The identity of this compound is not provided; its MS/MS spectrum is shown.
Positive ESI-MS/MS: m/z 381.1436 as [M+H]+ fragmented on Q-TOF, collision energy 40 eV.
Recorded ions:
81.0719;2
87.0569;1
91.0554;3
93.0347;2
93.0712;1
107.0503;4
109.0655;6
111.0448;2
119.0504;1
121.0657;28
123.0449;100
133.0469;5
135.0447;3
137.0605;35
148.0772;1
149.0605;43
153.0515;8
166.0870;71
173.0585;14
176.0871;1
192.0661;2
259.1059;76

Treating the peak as [M+H]+ leaves a neutral of 381.1436 - 1.0073 = 380.1363 Da.
We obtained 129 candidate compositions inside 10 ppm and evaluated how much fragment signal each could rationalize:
C16H20F4N2O4 +1.1 ppm, 100%
C11H18F2N8O5 -1.3 ppm, 100%
C14H17FN8O4 +1.7 ppm, 100%
C19H22F2N2O2S -1.8 ppm, 100%
C19H19F3N2O3 +4.1 ppm, 100%
Fragment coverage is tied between C19H19F3N2O3 and C16H20F4N2O4; the assignment is C19H19F3N2O3 (+4.1 ppm, RDBE 10).
So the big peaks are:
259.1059 C12H14F3N2O+, loss of C7H6O2
173.0585 C9H8F3+, loss of C10H12N2O3
153.0515 C9H7F2+, loss of C10H13FN2O3
Assign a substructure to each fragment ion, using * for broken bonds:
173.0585 *CCc1ccc(C(F)(F)F)cc1
Confirmed: O=C(NCCc1ccc(C(F)(F)F)cc1)N1CCOc2cc(O)ccc2C1 (C19H19F3N2O3).
